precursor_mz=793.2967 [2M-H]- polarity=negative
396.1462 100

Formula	C22H23NO6
Instrument	Bruker timsTOF Pro 2
Collision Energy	20 eV
Ccs	276.7
